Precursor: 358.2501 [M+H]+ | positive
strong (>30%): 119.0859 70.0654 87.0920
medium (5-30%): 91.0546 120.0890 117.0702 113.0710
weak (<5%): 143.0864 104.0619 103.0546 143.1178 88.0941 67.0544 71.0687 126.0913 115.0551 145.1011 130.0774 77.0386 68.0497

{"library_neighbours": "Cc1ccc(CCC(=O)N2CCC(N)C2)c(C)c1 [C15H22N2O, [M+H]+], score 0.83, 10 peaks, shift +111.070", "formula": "C21H31N3O2", "precursor_ion": "C21H32N3O2+", "fragments": "143.0864 C11H11+; 119.0859 C9H11+; 117.0702 C9H9+; 113.0710 C5H9N2O+; 104.0619 C8H8+; 91.0546 C7H7+; 87.0920 C4H11N2+; 70.0654 C4H8N+", "diagnostic_ions": "70.0654 = pyrrolinium (proline/pyrrolidine immonium)", "name": "3-{[1-(3,4-dimethylphenyl)cyclobutyl]methyl}-1-(1-propanoylpyrrolidin-3-yl)urea", "smiles": "CCC(=O)N1CCC(NC(=O)NCC2(c3ccc(C)c(C)c3)CCC2)C1", "instrument": "Bruker timsTOF Pro 2", "collision_energy": "60 eV", "ccs": "185.9"}
